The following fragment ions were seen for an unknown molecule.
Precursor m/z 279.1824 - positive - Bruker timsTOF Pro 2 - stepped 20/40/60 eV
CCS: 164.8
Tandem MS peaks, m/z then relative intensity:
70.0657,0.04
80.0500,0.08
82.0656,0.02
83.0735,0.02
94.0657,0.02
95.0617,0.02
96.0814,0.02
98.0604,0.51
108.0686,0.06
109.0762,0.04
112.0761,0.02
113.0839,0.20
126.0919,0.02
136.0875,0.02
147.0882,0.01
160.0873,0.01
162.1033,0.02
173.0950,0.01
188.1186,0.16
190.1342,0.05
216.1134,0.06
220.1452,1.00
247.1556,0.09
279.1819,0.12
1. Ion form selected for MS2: [M+H]+
2. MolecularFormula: C14H22N4O2
3. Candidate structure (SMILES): CNC(=O)C1(COC)CCCN1Cc1cc(C)ncn1
